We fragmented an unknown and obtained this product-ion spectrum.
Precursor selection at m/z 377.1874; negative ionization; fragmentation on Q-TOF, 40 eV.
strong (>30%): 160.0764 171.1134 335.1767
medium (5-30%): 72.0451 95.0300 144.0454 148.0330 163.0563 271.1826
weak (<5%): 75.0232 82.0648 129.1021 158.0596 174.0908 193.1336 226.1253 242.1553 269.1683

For [M-H]- the neutral molecule weighs 377.1874 + 1.0073 = 378.1947.
Elemental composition C20H27FN2O4 (-2.1 ppm, RDBE 8), picked from 63 formulas within 10 ppm.
Assigned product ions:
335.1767 C18H24FN2O3-, loss of ketene (C2H2O)
171.1134 C8H15N2O2-, loss of C12H11FO2
163.0563 C10H8FO-, loss of C10H18N2O3
160.0764 C10H10NO-, loss of C10H16FNO3
148.0330 C9H5FO-, loss of C11H21N2O3
144.0454 C9H6NO-, loss of C11H20FNO3
95.0300 C6H4F-, loss of C14H22N2O4
72.0451 C3H6NO-, loss of C17H20FNO3
Explained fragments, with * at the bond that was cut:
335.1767 *N(CC(=O)O)C1CCCN(C(=O)CC(C)c2ccccc2F)CC1
171.1134 *N1CCCC(N(*)CC(=O)O)CC1
163.0563 *C(=O)CC(C)c1ccccc1F
148.0330 *C(=O)CC(*)c1ccccc1F
Correct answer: C(=O)(CC(C)c1ccccc1F)N1CCCC(N(CC(=O)O)C(C)=O)CC1 with formula C20H27FN2O4
